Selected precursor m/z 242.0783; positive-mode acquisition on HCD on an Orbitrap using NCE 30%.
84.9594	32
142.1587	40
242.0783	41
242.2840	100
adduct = [M+Na]+
formula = C12H13NO3
